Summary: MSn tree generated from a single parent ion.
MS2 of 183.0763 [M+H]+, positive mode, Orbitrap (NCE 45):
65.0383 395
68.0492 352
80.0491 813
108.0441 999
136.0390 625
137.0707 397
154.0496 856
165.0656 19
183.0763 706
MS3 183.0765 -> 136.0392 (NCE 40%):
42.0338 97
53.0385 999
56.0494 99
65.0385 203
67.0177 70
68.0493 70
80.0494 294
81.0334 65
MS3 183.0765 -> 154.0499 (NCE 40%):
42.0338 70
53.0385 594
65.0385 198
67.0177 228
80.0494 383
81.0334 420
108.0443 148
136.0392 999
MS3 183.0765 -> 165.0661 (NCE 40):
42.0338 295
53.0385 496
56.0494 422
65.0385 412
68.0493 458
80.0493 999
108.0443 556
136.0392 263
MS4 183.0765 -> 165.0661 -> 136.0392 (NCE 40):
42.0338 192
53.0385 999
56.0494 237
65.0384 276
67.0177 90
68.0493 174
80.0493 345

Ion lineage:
C8H11N2O3+ -(CH5NO)-> C7H6NO2+
C8H11N2O3+ -(CH3N)-> C7H8NO3+
C8H11N2O3+ -(H2O)-> C8H9N2O2+ -(CH3N)-> C7H6NO2+
Formula	C8H10N2O3
Name	2,5,6-trimethyl-3-oxo-2,3-dihydropyridazine-4-carboxylic acid
Smiles	Cc1nn(C)c(=O)c(C(=O)O)c1C
